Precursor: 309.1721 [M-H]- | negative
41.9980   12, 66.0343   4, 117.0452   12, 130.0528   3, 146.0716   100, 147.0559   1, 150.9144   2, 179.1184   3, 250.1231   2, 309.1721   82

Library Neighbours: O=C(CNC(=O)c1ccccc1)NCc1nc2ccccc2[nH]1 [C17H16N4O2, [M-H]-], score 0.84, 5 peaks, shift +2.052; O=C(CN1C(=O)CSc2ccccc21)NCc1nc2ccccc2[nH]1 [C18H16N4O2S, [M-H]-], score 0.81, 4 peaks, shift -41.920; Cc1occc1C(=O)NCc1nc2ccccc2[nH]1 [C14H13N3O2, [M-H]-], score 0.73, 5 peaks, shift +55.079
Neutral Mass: 310.1794
Formula: C18H22N4O
Smiles: CC(C)CC(C(=O)NCc1nc2ccccc2[nH]1)n1cccc1
Instrument: Orbitrap ID-X
Collision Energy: NCE 20/45/60 merged
